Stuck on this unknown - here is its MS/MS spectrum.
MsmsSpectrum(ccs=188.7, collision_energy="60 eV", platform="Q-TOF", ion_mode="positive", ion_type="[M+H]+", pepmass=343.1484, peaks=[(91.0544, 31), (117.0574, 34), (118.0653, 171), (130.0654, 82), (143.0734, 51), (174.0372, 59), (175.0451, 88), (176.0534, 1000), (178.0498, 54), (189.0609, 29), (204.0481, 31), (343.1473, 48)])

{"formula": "C19H22N2O2S", "rdbe": "10", "groups": "amide; pyridine; piperidine; thiophene", "smiles": "Cc1cnccc1-c1ccc(C(=O)N2CCCC3(CCOC3)C2)s1", "name": "7-[5-(3-methylpyridin-4-yl)thiophene-2-carbonyl]-2-oxa-7-azaspiro[4.5]decane"}
